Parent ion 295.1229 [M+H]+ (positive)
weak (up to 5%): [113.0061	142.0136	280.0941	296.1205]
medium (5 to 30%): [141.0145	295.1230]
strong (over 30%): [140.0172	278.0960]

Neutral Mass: 294.1150
Formula: C13H18N4O2S
Fragments: 278.0960 C13H16N3O2S+; 140.0172 C6H6NOS+; 113.0061 C5H5OS+
Neutral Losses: H3N (ammonia) to 278.0960
Smiles: CC(C)(C)Cc1nnc(NCc2cc(C(N)=O)cs2)o1
Name: 5-({[5-(2,2-dimethylpropyl)-1,3,4-oxadiazol-2-yl]amino}methyl)thiophene-3-carboxamide
Instrument: Bruker timsTOF Pro 2
Collision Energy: 20 eV
Ccs: 173.5
